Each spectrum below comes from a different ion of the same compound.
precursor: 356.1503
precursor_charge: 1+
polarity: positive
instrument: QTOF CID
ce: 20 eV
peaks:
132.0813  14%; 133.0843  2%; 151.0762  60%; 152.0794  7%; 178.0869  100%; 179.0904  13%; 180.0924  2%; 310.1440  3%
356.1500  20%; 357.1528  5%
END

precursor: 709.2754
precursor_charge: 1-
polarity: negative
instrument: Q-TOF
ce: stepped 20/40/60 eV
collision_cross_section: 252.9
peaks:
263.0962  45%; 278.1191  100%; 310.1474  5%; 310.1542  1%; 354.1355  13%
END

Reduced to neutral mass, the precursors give 355.1430 from 356.1503 as [M+H]+; 355.1413 from 709.2754 as [2M-H]-.
Which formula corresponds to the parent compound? C20H21NO5. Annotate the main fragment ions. from the [2M-H]- precursor, 354.1355 C20H20NO5-, 310.1474 C19H20NO3-, 278.1191 C18H16NO2-. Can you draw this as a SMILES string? COc1cccc(OC)c1CC(=O)N1CCc2ccccc2C1C(=O)O.
